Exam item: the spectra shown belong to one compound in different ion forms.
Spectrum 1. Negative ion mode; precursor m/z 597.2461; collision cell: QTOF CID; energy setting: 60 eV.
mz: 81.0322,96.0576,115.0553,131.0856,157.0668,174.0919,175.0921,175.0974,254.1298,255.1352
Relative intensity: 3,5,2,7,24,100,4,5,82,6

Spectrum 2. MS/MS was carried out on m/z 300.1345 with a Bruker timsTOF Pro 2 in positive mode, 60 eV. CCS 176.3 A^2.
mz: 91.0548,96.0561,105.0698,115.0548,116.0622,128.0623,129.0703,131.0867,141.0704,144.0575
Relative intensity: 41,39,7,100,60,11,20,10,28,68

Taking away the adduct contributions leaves 299.1267 from 597.2461 as [2M-H]-; 299.1272 from 300.1345 as [M+H]+.
Question: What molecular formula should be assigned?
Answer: C16H17N3O3
Question: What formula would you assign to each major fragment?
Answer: from the [M+H]+ precursor, 144.0575 C8H6N3+, 116.0622 C9H8+, 115.0548 C9H7+, 96.0561 C4H6N3+, 91.0548 C7H7+
Question: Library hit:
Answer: 2-{3-[2-(2-methylphenyl)cyclopropaneamido]-1H-pyrazol-1-yl}acetic acid
Question: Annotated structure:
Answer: Cc1ccccc1C1CC1C(=O)Nc1ccn(CC(=O)O)n1
